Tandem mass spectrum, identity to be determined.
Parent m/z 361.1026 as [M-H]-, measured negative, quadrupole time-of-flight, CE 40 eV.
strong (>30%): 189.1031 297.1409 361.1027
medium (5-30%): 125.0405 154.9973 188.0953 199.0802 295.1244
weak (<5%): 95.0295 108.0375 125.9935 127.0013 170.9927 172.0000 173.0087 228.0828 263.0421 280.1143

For [M-H]- the neutral molecule weighs 361.1026 + 1.0073 = 362.1099.
formula_candidates=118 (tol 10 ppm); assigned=C18H19FN2O3S; error=-0.5 ppm; rdbe=10
Product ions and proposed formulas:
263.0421 C13H10FNO2S-, loss of C5H8NO
189.1031 C11H13N2O-, loss of C7H5FO2S
188.0953 C11H12N2O-, loss of C7H6FO2S
172.0000 C7H5FO2S-, loss of C11H13N2O
154.9973 C7H4FOS-, loss of C11H14N2O2
Fragments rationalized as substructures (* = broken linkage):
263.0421 *c1ccc(NS(=O)(=O)c2cc(F)ccc2C)cc1
189.1031 *Nc1ccc(C(=O)N2CCCC2)cc1
188.0953 *Nc1ccc(C(=O)N2CCCC2)cc1
172.0000 *S(=O)(=O)c1cc(F)ccc1C
Final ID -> Cc1ccc(F)cc1S(=O)(=O)Nc1ccc(C(=O)N2CCCC2)cc1 | C18H19FN2O3S
